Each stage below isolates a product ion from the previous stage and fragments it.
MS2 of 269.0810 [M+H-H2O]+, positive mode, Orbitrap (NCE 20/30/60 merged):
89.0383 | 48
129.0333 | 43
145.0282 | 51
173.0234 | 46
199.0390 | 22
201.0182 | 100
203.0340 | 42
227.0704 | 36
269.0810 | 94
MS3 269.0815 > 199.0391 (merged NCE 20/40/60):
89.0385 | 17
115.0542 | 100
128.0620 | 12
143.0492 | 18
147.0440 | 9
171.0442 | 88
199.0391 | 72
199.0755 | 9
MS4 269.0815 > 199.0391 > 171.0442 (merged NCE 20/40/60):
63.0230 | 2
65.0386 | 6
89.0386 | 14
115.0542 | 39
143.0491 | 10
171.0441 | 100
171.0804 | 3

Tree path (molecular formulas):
C16H13O4+ -(C4H6O)-> C12H7O3+ -(CO)-> C11H7O2+
Best-fit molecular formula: C16H14O5. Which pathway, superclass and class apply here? Shikimates and Phenylpropanoids; Coumarins. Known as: Heraclenin. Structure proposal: CC1(C)OC1COc1c2occc2cc2ccc(=O)oc12. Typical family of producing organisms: Apiaceae.
